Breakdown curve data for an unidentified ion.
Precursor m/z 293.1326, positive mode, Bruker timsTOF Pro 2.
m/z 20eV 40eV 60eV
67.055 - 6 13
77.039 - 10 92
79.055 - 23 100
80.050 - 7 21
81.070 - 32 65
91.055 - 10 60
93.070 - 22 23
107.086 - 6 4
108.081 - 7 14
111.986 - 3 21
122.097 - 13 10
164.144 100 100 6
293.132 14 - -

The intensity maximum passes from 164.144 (C11H18N+) at low energy to 79.055 (C6H7+) at high energy.
adduct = [M+H]+
fragments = 164.144 C11H18N+, 122.097 C8H12N+, 111.986 C4H2NOS+, 108.081 C7H10N+, 93.070 C7H9+, 91.055 C7H7+, 81.070 C6H9+, 80.050 C5H6N+
formula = C15H20N2O2S
smiles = O=C(O)c1csc(CN2CC(C3CC3)CC2C2CC2)n1
